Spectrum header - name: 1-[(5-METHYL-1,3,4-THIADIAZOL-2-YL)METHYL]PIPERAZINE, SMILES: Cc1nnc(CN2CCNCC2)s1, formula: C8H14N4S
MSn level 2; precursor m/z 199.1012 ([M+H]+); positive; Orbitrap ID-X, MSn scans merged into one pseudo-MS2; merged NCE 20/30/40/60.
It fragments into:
Abundant, over 30%: [99.091 [C5H11N2+]]
Less abundant, 5 to 30%: [70.065 [C4H8N+]; 56.049 [C3H6N+]; 42.034 [C2H4N+]; 199.101 [C8H15N4S+]]
Low abundance, up to 5%: [84.068 [C4H8N2+]; 44.049 [C2H6N+]]
